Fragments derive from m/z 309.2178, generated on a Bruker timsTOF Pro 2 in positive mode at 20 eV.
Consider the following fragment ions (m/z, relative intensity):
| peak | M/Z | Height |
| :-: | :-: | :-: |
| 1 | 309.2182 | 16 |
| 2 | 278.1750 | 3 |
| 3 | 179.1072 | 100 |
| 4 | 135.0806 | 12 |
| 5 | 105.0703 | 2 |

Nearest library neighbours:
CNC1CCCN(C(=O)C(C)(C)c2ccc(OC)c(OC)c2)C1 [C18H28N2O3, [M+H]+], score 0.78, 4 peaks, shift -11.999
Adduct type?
[M+H]+
Candidate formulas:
C17H28N2O3 (+1.7 ppm), C12H29ClN6O (+4.5 ppm), C11H29N6O2P (+5.1 ppm), C10H25FN8O2 (+6.7 ppm); 14 CHNOPSFCl formulas within 10 ppm
Formula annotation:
C17H28N2O3
Can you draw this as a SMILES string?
CCOCc1cc(CN(C)CC2CC(O)CN2)ccc1OC
